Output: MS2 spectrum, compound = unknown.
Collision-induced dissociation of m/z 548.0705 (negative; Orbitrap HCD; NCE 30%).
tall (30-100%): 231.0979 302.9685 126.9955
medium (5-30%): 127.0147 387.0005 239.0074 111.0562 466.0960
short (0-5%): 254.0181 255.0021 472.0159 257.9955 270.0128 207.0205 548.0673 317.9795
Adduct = [M-H]-
Formula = C21H22ClF2N3O8S
Smiles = COCCOC(=O)N1CCN(S(=O)(=O)c2cc(F)c(Oc3ccc(Cl)cc3)c(F)c2)C(C(=O)NO)C1
